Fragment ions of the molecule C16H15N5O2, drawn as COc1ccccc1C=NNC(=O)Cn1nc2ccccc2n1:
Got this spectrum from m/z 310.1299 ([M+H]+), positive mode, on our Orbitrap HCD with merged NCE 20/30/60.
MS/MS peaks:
191.0816 [100] C10H11N2O2+
163.0866 [73] C9H11N2O+
310.1300 [33] C16H16N5O2+
254.1289 [27]
107.0489 [27] C7H7O+
121.0646 [25]
134.0600 [25] C8H8NO+
149.0709 [25] C8H9N2O+
119.0490 [21] C8H7O+
147.0553 [17] C8H7N2O+
192.0894 [17] C10H12N2O2+
91.0540 [17] C7H7+
95.0488 [16] C6H7O+
136.0757 [16] C8H10NO+
79.0539 [14] C6H7+
106.0650 [12] C7H8N+
120.0556 [12] C6H6N3+
120.0444 [10] C7H6NO+
282.1241 [10]
161.0596 [9]
